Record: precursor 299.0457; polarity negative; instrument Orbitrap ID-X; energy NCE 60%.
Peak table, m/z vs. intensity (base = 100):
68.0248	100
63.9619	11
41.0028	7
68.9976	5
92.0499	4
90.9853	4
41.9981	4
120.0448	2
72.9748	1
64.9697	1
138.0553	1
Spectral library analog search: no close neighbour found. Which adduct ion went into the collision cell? [M-H]-. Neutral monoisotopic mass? 300.0528. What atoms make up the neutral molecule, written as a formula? C10H12N4O5S. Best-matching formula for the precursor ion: C10H11N4O5S-. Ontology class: Amino acids, peptides, and analogues. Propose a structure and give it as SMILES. CC1(Cn2ccnn2)C(C(=O)O)N2C(=O)CC2S1(=O)=O. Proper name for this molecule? Tazobactam.
